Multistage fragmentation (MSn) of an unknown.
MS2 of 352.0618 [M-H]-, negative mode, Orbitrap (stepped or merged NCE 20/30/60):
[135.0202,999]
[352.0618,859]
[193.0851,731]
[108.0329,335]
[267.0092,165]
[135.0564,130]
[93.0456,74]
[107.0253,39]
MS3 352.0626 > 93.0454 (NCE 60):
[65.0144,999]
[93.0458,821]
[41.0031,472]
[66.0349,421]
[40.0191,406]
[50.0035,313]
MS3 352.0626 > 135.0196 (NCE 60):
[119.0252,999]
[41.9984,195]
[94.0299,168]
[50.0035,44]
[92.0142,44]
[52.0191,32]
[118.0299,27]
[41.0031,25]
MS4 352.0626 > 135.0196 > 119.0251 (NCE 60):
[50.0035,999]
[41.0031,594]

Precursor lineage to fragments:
C16H16Cl2N3O2- -(C11H11Cl2NO2)-> C5H5N2-
C16H16Cl2N3O2- -(C10H13Cl2N)-> C6H3N2O2- -(O)-> C6H3N2O-
- Which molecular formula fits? C16H17Cl2N3O2
- Annotation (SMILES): CC(N)CC(=O)Nc1ccc(=O)n(Cc2ccc(Cl)c(Cl)c2)c1
- Compound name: 3-amino-N-{1-[(3,4-dichlorophenyl)methyl]-6-oxo-1,6-dihydropyridin-3-yl}butanamide
